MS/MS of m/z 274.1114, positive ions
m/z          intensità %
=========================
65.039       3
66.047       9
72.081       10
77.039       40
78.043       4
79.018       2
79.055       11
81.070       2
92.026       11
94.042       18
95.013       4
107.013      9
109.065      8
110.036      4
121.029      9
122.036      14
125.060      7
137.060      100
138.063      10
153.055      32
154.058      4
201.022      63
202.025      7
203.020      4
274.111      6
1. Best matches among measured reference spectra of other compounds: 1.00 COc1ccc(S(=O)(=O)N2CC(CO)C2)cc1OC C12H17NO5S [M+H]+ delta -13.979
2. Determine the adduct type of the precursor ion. [M+H]+
3. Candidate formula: C12H19NO4S
4. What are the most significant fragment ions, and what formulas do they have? 201.022 C8H9O4S+; 137.060 C8H9O2+; 122.036 C7H6O2+; 94.042 C6H6O+; 92.026 C6H4O+; 79.055 C6H7+; 77.039 C6H5+; 72.081 C4H10N+
5. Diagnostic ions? 77.039 = phenyl
6. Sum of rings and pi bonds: 4
7. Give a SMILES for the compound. CCN(CC)S(=O)(=O)c1ccc(OC)c(OC)c1
8. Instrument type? Bruker timsTOF Pro 2
9. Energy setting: 20/40/60 eV combined
10. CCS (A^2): 158.1
